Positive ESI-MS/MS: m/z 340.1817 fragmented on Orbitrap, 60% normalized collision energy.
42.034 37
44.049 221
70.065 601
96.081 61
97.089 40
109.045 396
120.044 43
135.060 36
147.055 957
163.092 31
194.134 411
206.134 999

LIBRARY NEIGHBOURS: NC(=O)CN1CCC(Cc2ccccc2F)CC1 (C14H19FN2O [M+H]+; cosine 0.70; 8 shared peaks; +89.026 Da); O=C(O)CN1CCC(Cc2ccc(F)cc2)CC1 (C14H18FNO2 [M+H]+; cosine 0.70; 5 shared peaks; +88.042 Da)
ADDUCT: [M+H]+
CANDIDATE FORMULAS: C20H22FN3O (-0.8 ppm), C12H26FN5O3S (+1.1 ppm), C12H24ClF2N7 (-1.6 ppm); 16 CHNOPSFCl formulas within 5 ppm
FORMULA: C20H22FN3O
FRAGMENTS: 206.134 C13H17FN+, 194.134 C12H17FN+, 147.055 C8H7N2O+, 109.045 C7H6F+, 97.089 C6H11N+, 96.081 C6H10N+, 70.065 C4H8N+, 44.049 C2H6N+
CLASS: Benzylpiperidines
SMILES: Oc1ccc2nc(CN3CCC(Cc4ccccc4F)CC3)[nH]c2c1
